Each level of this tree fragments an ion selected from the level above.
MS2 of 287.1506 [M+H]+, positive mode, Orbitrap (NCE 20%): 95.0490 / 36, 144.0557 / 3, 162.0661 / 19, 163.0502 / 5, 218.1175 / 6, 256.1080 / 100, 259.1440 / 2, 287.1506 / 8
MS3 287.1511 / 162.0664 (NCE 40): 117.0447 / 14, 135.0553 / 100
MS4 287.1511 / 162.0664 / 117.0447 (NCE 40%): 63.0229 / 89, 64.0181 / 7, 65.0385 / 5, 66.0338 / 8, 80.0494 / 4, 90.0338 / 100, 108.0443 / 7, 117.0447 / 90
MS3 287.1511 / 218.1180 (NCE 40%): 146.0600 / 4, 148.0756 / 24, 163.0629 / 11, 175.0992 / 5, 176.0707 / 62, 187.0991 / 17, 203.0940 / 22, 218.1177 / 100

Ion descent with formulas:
C15H19N4O2+, minus C7H11NO gives C8H8N3O+, minus CH3NO gives C7H5N2+
Which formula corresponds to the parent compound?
C15H18N4O2
Deduced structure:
CNC(=O)C1CCCC1NC(=O)c1ccc2[nH]ccc2n1
